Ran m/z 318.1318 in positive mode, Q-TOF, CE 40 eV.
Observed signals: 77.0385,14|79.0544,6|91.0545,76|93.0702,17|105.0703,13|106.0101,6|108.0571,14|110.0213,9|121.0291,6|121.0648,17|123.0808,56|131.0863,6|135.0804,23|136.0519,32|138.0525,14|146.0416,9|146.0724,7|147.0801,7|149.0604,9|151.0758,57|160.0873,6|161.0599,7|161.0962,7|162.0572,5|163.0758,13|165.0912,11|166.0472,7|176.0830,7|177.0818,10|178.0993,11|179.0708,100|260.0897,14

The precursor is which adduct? [M+H]+
What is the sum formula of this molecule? C15H18F3NO3
Suggested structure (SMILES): C=CCN(CC(F)(F)F)C(=O)c1cc(OC)c(C)c(OC)c1
